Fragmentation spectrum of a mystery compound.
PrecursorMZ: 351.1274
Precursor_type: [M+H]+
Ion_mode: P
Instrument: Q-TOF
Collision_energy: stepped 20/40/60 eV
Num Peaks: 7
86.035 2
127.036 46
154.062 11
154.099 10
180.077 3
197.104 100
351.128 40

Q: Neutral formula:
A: C16H16F2N4O3
Q: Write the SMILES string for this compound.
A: Nc1nnc(C23COCC2CN(C(=O)Cc2ccc(F)cc2F)C3)o1
